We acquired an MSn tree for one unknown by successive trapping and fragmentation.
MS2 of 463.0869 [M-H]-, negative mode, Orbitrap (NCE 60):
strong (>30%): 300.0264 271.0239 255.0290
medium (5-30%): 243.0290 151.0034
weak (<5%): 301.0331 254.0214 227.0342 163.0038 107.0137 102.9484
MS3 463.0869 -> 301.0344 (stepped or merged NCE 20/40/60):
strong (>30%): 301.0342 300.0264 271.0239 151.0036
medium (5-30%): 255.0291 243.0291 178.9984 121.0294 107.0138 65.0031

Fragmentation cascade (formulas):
C21H19O12- -(C6H10O5)-> C15H9O7-
Question: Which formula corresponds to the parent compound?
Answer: C21H20O12
Question: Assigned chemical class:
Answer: Flavonoid glycosides
Question: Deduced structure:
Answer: O=c1c(OC2OC(CO)C(O)C(O)C2O)c(-c2ccc(O)c(O)c2)oc2cc(O)cc(O)c12
